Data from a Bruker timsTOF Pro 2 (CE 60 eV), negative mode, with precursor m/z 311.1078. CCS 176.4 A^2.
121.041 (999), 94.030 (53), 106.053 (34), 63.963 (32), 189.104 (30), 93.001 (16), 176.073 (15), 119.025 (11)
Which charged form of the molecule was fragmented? [M-H]-
What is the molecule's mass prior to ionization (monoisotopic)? 312.1144
Possible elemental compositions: C14H20N2O4S (+2.2 ppm), C12H17FN6OS (-5.7 ppm), C15H21FN2S2 (+6.6 ppm), C13H23F2O2PS (+8.4 ppm), C14H17FN2O5 (+9.4 ppm); 49 CHNOPSFCl formulas within 10 ppm
Suggest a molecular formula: C14H20N2O4S
Exercise: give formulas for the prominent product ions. 189.104 C11H13N2O-, 63.963 O2S-
What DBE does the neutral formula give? 6
Write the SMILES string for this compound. O=S(=O)(CC)Nc1ccc(NC(=O)C2CC2C)cc1OC
